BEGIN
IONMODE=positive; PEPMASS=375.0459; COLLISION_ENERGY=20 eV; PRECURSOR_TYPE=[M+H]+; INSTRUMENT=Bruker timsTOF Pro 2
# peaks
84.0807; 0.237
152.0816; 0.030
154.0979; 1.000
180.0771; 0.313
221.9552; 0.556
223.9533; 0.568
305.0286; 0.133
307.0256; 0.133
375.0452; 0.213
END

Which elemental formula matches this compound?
C16H15BrN4O2
Resolved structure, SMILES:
c1ccc2c(Br)c(C(=O)N3CCCCC3c3ncon3)[nH]c2c1
